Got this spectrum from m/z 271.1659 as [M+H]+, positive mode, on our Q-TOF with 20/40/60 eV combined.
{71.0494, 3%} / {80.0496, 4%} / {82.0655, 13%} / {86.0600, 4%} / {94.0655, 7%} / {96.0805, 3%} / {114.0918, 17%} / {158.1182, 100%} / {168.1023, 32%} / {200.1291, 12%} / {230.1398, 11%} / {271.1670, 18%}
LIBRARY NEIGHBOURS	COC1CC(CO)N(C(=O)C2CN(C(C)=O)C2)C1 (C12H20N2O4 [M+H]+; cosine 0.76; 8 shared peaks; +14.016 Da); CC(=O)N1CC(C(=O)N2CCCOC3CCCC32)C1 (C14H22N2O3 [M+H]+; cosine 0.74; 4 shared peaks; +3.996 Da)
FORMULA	C13H22N2O4
FRAGMENTS	200.1291 C10H18NO3+, 168.1023 C9H14NO2+, 158.1182 C8H16NO2+, 114.0918 C6H12NO+, 82.0655 C5H8N+
SMILES	COCC1CC(OC)CN1C(=O)C1CN(C(C)=O)C1
NAME	1-{3-[(2S,4S)-4-methoxy-2-(methoxymethyl)pyrrolidine-1-carbonyl]azetidin-1-yl}ethan-1-one
